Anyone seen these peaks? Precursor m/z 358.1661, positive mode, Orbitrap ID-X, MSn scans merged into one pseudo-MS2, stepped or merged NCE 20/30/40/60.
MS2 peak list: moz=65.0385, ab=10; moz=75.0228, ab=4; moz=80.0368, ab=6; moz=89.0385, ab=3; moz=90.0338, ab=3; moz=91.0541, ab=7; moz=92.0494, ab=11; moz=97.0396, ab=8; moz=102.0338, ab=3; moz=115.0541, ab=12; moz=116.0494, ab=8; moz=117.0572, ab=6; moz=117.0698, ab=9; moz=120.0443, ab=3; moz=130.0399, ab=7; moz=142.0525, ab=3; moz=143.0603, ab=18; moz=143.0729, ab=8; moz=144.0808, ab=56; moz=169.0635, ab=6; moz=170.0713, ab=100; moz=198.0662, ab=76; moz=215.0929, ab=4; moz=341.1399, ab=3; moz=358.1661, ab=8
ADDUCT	[M+H]+
NEUTRAL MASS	357.1590
CANDIDATE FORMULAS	C21H19N5O (-0.4 ppm), C13H23N7O3S (+1.4 ppm), C10H22ClF2N9O (-4.4 ppm), C10H21F2N7O5 (+4.5 ppm); 26 CHNOPSFCl formulas within 5 ppm
FORMULA	C21H19N5O
SMILES	O=C(NCCc1c[nH]c2ccccc12)c1cccc(Nc2ncccn2)c1
